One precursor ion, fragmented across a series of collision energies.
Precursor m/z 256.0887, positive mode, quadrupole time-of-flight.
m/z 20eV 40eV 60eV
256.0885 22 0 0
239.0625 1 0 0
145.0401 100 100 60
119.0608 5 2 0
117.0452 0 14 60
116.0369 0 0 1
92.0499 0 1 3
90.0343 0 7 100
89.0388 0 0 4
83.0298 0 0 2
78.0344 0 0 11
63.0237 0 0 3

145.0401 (C8H5N2O+) dominates at low energy and 90.0343 (C6H4N+) at high energy.
Which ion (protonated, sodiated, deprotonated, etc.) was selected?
[M+H]+
Assign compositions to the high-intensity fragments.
145.0401 C8H5N2O+, 117.0452 C7H5N2+, 90.0343 C6H4N+
Proposed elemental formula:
C14H10FN3O
Putative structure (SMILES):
O=C(Nc1ccccc1F)c1cnn2ccccc12
